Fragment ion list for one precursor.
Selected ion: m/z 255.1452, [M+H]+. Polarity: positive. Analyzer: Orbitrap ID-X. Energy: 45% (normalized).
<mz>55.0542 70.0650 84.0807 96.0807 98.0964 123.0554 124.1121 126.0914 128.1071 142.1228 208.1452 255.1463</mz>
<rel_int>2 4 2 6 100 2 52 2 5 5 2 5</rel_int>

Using [M+H]+, the arithmetic 255.1452 - 1.0073 gives 254.1379 Da for M.
With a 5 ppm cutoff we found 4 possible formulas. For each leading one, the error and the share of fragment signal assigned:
C11H18N4O3 +0.1 ppm, 100%
C9H20F2N4S +1.0 ppm, 91%
C8H19FN4O4 -4.4 ppm, 66%
The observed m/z 142.1228 matches C8H16NO+, which is contained in C11H18N4O3 and absent from C9H20F2N4S.
Of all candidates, C11H18N4O3 explains the product ions best (+0.1 ppm, RDBE 5).
Fragment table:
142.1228 C8H16NO+, loss of C3H3N3O2
128.1071 C7H14NO+, loss of C4H5N3O2
124.1121 C8H14N+, loss of C3H5N3O3
98.0964 C6H12N+, loss of C5H7N3O3
96.0807 C6H10N+, loss of C5H9N3O3
70.0650 C4H8N+, loss of C7H11N3O3
Record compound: Pimonidazole [C11H18N4O3] O=[N+]([O-])c1nccn1CC(O)CN1CCCCC1
